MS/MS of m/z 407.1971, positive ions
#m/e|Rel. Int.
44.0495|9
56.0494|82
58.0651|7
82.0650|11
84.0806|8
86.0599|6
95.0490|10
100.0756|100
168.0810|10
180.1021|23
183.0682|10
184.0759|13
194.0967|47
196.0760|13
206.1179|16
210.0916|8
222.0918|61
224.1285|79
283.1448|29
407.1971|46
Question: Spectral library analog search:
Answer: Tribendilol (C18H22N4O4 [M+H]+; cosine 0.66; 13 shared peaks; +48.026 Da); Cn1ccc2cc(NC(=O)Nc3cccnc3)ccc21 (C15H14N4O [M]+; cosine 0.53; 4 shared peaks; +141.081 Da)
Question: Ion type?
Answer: [M+H]+
Question: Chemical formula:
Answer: C24H26N2O4
Question: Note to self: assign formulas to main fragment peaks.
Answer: 224.1285 C12H18NO3+, 100.0756 C5H10NO+, 56.0494 C3H6N+
Question: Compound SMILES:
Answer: c1(OCC(O)CNCCOc2ccccc2OC)cccc2[nH]c3ccccc3c12
Question: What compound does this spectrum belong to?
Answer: carvedilol
Question: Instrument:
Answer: Orbitrap ID-X
Question: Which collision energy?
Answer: stepped or merged NCE 20/30/60
